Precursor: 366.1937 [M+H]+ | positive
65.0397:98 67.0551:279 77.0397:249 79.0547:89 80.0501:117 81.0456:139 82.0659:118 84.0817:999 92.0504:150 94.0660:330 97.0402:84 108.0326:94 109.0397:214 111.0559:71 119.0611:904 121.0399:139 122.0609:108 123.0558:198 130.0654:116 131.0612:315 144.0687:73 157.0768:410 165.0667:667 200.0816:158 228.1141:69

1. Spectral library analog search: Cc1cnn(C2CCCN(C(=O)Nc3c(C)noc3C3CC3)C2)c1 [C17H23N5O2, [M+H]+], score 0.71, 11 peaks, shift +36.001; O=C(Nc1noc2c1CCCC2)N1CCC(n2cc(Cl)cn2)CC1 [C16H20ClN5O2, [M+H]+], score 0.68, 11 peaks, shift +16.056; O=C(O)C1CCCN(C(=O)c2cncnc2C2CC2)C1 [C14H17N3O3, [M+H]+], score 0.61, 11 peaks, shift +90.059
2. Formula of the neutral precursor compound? C20H23N5O2
3. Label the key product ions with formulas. 165.0667 C8H9N2O2+, 157.0768 C10H9N2+, 131.0612 C8H7N2+, 119.0611 C7H7N2+, 94.0660 C6H8N+, 84.0817 C5H10N+, 77.0397 C6H5+, 67.0551 C5H7+
4. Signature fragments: 84.0817 = tetrahydropyridinium (piperidine type); 77.0397 = phenyl
5. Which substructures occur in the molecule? urea, benzene ring, piperidine, pyrazole
6. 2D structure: O=C(Nc1noc2c1CCCC2)N1CCC(n2ncc3ccccc32)CC1
7. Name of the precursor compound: 4-(1H-indazol-1-yl)-N-(4,5,6,7-tetrahydro-1,2-benzoxazol-3-yl)piperidine-1-carboxamide
8. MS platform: Bruker timsTOF Pro 2
9. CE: 60 eV
10. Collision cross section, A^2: 188.8
